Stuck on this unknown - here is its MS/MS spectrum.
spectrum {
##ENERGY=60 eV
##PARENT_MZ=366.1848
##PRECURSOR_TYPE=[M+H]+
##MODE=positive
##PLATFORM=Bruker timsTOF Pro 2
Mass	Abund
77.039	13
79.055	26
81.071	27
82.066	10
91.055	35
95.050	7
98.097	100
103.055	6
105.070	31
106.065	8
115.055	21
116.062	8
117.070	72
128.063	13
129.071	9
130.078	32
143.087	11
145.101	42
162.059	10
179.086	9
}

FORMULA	C18H27N3O3S
SMILES	C1CN(C(=O)NCC2CCCc3ccccc32)CCC1CS(N)(=O)=O
